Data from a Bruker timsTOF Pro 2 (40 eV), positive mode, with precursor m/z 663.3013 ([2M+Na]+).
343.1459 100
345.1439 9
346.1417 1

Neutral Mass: 320.1558
Formula: C17H24N2O2S
